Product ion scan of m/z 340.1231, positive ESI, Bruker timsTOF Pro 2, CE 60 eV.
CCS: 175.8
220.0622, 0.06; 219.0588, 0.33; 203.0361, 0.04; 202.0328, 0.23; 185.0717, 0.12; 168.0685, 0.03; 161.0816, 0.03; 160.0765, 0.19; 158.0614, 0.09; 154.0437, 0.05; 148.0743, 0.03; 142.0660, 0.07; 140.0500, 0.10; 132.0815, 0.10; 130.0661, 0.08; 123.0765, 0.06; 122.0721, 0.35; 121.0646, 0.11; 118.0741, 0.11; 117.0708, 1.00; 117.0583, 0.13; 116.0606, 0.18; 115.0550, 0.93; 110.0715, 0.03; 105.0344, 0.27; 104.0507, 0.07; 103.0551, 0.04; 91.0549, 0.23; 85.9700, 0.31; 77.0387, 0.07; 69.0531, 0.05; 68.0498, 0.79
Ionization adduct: [M+H]+
Formulas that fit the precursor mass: C17H17N5OS (+1.3 ppm), C9H18F5N5OS (+1.8 ppm), C8H17F4N5O5 (-2.2 ppm), C12H12F3N9 (-2.8 ppm), C11H19ClF5N3O (+6.3 ppm); 64 CHNOPSFCl formulas within 10 ppm
Predicted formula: C17H17N5OS
Ring/double-bond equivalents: 12
Q: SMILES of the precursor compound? C1CC1c1n[nH]c(CSc2nc(=O)c(C)c(-c3ccccc3)[nH]2)n1
